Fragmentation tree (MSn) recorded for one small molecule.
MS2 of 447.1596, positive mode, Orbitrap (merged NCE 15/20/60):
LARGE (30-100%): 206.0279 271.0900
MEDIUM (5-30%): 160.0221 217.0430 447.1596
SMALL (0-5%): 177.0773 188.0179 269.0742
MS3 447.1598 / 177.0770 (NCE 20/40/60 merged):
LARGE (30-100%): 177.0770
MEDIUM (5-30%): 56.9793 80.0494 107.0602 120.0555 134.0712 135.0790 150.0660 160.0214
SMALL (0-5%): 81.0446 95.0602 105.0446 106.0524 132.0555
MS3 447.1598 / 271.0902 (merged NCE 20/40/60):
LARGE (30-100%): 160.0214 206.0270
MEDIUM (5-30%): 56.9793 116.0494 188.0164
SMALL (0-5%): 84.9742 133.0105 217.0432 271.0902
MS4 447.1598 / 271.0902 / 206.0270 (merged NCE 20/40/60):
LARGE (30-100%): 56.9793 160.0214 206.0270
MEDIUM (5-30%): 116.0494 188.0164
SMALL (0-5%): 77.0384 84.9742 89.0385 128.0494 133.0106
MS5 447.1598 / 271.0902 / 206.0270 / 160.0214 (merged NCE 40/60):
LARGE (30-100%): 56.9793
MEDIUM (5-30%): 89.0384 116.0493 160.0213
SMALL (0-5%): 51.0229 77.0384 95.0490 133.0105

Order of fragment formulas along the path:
C23H23N6O2S+, minus C15H14N2OS gives C8H9N4O+
C23H23N6O2S+, minus C8H8N4O gives C15H15N2OS+
Which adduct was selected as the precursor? [M+H]+. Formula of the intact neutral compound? C23H22N6O2S. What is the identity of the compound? 5-(1-methyl-1H-pyrazol-4-yl)-2-{[1-(4-phenyl-1,3-thiazole-2-carbonyl)piperidin-4-yl]oxy}pyrimidine. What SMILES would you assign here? Cn1cc(-c2cnc(OC3CCN(C(=O)c4nc(-c5ccccc5)cs4)CC3)nc2)cn1.
